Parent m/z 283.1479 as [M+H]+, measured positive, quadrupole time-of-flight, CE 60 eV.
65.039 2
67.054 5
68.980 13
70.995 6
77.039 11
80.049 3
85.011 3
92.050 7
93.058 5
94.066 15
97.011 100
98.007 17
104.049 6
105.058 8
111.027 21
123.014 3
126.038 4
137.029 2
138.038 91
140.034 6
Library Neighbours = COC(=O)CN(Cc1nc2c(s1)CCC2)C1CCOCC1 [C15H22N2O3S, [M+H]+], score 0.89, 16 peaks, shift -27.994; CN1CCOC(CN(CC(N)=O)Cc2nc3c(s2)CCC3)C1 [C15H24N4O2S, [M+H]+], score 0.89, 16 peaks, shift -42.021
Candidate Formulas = C14H22N2O2S (+1.5 ppm), C9H17F3N6O (-3.4 ppm), C16H23ClO2 (+7.0 ppm); 22 CHNOPSFCl formulas within 10 ppm
Formula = C14H22N2O2S
Groups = ester; methoxy; secondary amine; thiazole
Smiles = COC(=O)C(NCc1nc2c(s1)CCC2)C(C)(C)C
